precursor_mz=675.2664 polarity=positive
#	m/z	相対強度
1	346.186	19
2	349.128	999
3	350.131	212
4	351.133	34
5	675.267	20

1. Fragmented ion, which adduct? [2M+Na]+
2. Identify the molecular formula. C17H18N4O3
3. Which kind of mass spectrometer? Bruker timsTOF Pro 2
4. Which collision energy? 20/40/60 eV combined
5. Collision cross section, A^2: 247.8
